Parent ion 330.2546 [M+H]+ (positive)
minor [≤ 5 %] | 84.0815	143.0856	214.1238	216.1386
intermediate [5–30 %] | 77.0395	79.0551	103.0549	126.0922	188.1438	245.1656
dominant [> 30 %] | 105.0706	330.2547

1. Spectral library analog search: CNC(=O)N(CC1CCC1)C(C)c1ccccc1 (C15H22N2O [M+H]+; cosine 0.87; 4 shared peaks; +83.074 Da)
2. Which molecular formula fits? C20H31N3O
3. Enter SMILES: CNC(=O)C1CCCN(Cc2cccc(CN3CCCCC3)c2)C1
4. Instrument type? Bruker timsTOF Pro 2
5. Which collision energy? stepped 20/40/60 eV
6. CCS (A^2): 179.1
